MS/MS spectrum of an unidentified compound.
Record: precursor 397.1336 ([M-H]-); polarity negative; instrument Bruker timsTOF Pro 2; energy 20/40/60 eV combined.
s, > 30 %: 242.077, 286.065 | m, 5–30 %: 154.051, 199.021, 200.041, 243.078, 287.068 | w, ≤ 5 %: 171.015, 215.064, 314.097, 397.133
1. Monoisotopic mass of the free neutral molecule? 398.1413
2. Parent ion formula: C20H21N4O3S-
3. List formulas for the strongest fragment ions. 314.097 C16H16N3O2S-; 286.065 C14H12N3O2S-; 242.077 C13H12N3S-; 154.051 C7H8NO3-
4. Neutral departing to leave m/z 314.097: C4H5NO
5. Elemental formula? C20H22N4O3S
6. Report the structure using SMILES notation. C=CCNC(=O)C(C)OC(=O)c1cc(-c2cccs2)nc2c1cnn2C(C)C
